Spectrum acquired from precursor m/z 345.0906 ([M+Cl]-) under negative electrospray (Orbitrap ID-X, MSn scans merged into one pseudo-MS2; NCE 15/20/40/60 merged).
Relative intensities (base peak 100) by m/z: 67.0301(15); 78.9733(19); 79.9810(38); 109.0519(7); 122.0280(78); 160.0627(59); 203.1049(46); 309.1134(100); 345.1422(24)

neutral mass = 310.1212
fragments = 309.1134 C12H17N6O2S-, 160.0627 C7H6N5-, 122.0280 C3H8NO2S-
formula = C12H18N6O2S
smiles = N(CCNS(=O)(=O)CCC)c1ccc(-n2cccn2)nn1
